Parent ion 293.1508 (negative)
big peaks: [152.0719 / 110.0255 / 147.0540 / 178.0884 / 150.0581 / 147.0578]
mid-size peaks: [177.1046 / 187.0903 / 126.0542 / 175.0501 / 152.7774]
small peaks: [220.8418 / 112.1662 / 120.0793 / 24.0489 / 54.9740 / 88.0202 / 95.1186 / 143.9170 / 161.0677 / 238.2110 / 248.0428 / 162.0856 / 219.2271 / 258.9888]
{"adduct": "[M-H]-", "neutral_mass": "294.1580", "formula": "C15H22N2O4", "precursor_ion": "C15H21N2O4-", "smiles": "c1c(C(CC)CC)noc1C(=O)N1CCCCC1C(=O)O", "instrument": "Bruker timsTOF Pro 2", "collision_energy": "60 eV", "ccs": "174.6"}
